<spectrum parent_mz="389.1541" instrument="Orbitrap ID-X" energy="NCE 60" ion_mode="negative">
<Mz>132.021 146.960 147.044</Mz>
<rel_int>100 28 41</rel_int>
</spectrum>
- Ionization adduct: [M-H]-
- what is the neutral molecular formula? C20H26N2O4S
- What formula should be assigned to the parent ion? C20H25N2O4S-
- Which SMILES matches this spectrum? COc1cccc2cc(C(=O)NCC3(N4CCOCC4)CCSCC3)oc12
